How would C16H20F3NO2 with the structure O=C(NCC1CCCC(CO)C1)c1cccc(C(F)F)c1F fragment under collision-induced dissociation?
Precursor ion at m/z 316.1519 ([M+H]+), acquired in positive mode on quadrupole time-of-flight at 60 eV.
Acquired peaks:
145.026;1.00 "C7H4F3+"
173.021;0.99 "C8H4F3O+"
125.020;0.08 "C7H3F2+"
95.029;0.06 "C6H4F+"
81.070;0.04 "C6H9+"
79.054;0.04 "C6H7+"
77.039;0.02
Ion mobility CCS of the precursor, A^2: 172.1
